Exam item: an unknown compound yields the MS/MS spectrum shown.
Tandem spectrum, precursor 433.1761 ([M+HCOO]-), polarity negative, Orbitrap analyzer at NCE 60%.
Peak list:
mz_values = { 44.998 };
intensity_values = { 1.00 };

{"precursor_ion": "C25H25N2O5-", "formula": "C24H24N2O3", "rdbe": "14", "smiles": "Cc1ccc(OCC(O)Cn2c(COc3ccccc3)nc3ccccc32)cc1"}
